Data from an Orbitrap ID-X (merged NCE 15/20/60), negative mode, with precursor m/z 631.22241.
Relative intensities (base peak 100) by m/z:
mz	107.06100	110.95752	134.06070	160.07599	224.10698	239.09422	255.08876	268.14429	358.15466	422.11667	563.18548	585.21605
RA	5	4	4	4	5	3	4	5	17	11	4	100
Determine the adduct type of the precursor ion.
[M+HCOO]-
Neutral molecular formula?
C32H34N4O5S
Structural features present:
amide; methoxy; aniline nitrogen; sulfonamide; benzene ring
Proposed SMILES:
COc1ccc(-c2cccc(C(=O)N(C)C)c2)cc1S(=O)(=O)Nc1cccc(NCCNC(=O)c2cccc(C)c2)c1
Chemical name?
Orexin 2 Receptor Agonist
